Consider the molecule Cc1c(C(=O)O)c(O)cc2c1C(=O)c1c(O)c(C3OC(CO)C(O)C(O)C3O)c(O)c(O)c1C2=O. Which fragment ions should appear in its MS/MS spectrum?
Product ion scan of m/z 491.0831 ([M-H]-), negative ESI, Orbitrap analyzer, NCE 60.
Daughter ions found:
++, 5–30 %:
270.0526, 284.0317, 285.0396, 339.0503, 357.0609
+++, > 30 %:
298.0475, 299.0553, 327.0503
